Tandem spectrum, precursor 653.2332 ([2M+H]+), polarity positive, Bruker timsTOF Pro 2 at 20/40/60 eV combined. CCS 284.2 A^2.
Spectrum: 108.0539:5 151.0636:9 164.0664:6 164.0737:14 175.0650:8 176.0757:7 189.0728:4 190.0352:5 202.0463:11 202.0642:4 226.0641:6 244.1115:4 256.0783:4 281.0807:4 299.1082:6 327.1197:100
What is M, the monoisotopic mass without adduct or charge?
326.1127
State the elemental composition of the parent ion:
C30H29N12O6+
Main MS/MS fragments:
327.1197 C15H15N6O3+; 108.0539 C5H6N3+
Write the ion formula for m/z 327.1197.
C15H15N6O3+
Based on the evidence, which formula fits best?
C15H14N6O3
How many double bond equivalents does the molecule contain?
12
Structural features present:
amide, benzene ring, pyrazole
Structure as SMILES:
Cn1cc(NC(=O)c2cn(-c3ccc4c(c3)OCCO4)nn2)cn1
